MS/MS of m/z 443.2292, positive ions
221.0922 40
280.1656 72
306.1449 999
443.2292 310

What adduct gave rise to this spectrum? [M+H]+. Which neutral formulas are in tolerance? C23H30N4O5 (+0.7 ppm), C26H35ClN2S (+2.2 ppm), C17H31N8O4P (+3.0 ppm); 61 CHNOPSFCl formulas within 5 ppm. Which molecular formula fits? C23H30N4O5. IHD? 11. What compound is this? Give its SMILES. N1(C(=O)c2nc(C3CCN(C(=O)Nc4ccc(OC)cc4C)CC3)oc2C)CCOCC1. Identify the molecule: N-(4-METHOXY-2-METHYLPHENYL)-4-[5-METHYL-4-(MORPHOLINE-4-CARBONYL)-1,3-OXAZOL-2-YL]PIPERIDINE-1-CARBOXAMIDE. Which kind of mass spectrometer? Orbitrap ID-X. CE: NCE 20.
